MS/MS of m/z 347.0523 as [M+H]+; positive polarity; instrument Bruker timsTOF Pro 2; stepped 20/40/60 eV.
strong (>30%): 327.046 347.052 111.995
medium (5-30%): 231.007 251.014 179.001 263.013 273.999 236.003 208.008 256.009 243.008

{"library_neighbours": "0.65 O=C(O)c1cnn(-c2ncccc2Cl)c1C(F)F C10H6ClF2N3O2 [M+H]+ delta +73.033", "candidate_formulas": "C13H10ClF3N4O2 (+1.7 ppm), C13H13ClF2N4OS (-4.7 ppm), C12H11F5O6 (-7.4 ppm); 132 CHNOPSFCl formulas within 10 ppm", "formula": "C13H10ClF3N4O2", "neutral_losses": "FH (hydrogen fluoride) to 327.046", "groups": "amide, alcohol, pyridine, pyrazole, trifluoromethyl, aryl chloride", "name": "1-[1-(3-chloropyridin-2-yl)-5-(trifluoromethyl)-1H-pyrazole-4-carbonyl]azetidin-3-ol", "smiles": "O=C(c1cnn(-c2ncccc2Cl)c1C(F)(F)F)N1CC(O)C1"}
